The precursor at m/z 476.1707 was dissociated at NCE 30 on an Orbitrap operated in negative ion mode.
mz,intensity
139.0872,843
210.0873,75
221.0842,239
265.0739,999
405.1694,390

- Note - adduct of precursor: [M-H]-
- Possible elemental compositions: C22H28ClN5O5 (+0.2 ppm), C17H33F2N3O6S2 (+0.2 ppm), C14H30F6N5O2PS (+3.7 ppm), C20H24F5N5O3 (-4.1 ppm), C19H28FN3O10 (+4.4 ppm); 121 CHNOPSFCl formulas within 5 ppm
- Composition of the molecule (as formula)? C22H28ClN5O5
- Identify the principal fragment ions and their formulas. 405.1694 C20H26ClN4O3-, 221.0842 C12H14ClN2-, 139.0872 C7H11N2O-
- Name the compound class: Peptidomimetics / Hybrid peptides
- Tentative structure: CC(C)(C)C(NC(=O)c1ccc(N)c(Cl)c1)C(=O)N1CCCC1C(=O)NC(C#N)CC(=O)O
